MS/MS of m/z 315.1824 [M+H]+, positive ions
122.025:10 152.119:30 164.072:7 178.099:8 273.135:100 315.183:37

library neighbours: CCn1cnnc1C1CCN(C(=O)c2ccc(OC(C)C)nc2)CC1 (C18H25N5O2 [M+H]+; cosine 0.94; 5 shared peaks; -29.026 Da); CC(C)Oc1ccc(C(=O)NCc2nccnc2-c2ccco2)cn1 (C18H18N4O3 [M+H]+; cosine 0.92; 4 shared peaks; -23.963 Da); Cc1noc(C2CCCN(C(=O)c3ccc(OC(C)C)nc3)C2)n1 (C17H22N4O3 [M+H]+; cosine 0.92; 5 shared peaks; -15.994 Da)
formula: C17H22N4O2
fragments: 273.135 C14H17N4O2+, 152.119 C8H14N3+, 122.025 C6H4NO2+
smiles: CC(C)Oc1ccc(C(=O)N2CCCC(c3ccn[nH]3)C2)cn1
instrument: Bruker timsTOF Pro 2
collision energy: 20 eV
ccs: 180.1
